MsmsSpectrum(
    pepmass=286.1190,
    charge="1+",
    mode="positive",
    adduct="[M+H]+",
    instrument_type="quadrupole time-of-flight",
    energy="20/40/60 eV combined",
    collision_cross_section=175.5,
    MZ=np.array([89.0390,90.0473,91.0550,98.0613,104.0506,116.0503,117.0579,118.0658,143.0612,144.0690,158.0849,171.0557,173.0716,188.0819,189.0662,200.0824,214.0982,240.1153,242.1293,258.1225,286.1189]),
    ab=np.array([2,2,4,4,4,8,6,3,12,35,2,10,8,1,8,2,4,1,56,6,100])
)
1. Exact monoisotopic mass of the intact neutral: 285.1113
2. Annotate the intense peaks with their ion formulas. 258.1225 C14H16N3O2+; 242.1293 C14H16N3O+; 173.0716 C10H9N2O+; 171.0557 C10H7N2O+; 144.0690 C9H8N2+; 143.0612 C9H7N2+; 117.0579 C8H7N+; 116.0503 C8H6N+
3. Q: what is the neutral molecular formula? C15H15N3O3
4. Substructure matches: carboxylic acid; amide; benzene ring; pyrrolidine; imidazole
5. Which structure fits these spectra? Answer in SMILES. c1nccn1-c1ccc(C(=O)N2CCCC2C(=O)O)cc1
